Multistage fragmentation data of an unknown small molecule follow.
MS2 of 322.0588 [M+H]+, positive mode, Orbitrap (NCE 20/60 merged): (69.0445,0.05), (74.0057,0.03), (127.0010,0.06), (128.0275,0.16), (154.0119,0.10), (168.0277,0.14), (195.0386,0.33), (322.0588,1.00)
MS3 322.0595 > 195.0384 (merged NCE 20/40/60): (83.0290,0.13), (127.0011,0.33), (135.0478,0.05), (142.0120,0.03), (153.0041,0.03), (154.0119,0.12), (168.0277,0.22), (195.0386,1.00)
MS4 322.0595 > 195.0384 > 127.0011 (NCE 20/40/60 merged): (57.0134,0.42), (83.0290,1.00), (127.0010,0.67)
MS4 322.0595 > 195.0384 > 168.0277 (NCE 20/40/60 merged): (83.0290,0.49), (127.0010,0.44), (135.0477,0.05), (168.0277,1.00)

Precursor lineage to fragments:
C13H13FN5S2+ -(C4H5N3S)-> C9H8FN2S+ -(CHN)-> C8H7FNS+
- Give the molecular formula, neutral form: C13H12FN5S2
- Proposed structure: Fc1ccc2nc(N3CCN(c4cnsn4)CC3)sc2c1
